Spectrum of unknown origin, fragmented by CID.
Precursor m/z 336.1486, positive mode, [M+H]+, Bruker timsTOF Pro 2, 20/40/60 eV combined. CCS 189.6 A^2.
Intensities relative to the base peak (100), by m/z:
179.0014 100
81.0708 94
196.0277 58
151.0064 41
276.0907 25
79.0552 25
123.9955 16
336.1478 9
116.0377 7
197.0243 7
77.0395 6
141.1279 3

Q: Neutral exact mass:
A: 335.1401
Q: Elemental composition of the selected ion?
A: C17H23ClN3O2+
Q: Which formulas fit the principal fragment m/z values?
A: 276.0907 C14H15ClN3O+, 196.0277 C8H7ClN3O+, 179.0014 C8H4ClN2O+, 151.0064 C7H4ClN2+, 81.0708 C6H9+
Q: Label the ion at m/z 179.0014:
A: C8H4ClN2O+
Q: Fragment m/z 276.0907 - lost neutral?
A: C3H8O
Q: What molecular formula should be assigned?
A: C17H22ClN3O2
Q: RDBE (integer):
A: 8
Q: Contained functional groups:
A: amide; pyridine; imidazole; aryl chloride
Q: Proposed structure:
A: CC(C)OC1CCC(NC(=O)c2ncc3cc(Cl)ccn23)CC1
Q: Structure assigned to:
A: 7-chloro-N-[4-(propan-2-yloxy)cyclohexyl]imidazo[1,5-a]pyridine-3-carboxamide
